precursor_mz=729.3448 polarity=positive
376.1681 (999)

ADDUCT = [2M+Na]+
FORMULA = C17H27N3O3S
INSTRUMENT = Bruker timsTOF Pro 2
COLLISION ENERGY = 40 eV
CCS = 283.2
